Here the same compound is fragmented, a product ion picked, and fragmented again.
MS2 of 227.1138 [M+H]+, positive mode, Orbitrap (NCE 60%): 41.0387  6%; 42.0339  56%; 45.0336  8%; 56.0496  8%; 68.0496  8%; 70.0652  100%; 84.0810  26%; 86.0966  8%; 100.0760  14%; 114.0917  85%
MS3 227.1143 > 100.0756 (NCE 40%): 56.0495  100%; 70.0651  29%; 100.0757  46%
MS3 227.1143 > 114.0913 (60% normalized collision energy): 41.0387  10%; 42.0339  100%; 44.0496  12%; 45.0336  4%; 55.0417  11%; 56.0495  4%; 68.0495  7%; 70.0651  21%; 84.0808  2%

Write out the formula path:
C9H15N4O3+ -(C4H5N3O2)-> C5H10NO+
C9H15N4O3+ -(C3H3N3O2)-> C6H12NO+
{"formula": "C9H14N4O3", "name": "Nimorazole", "smiles": "O=[N+]([O-])c1cncn1CCN1CCOCC1"}
